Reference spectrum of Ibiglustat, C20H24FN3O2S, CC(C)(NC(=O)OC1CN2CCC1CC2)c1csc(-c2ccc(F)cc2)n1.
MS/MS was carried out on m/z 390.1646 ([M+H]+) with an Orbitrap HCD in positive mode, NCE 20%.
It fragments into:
110.096  11%
128.107  8%
171.113  100%
220.060  47%
390.165  71%
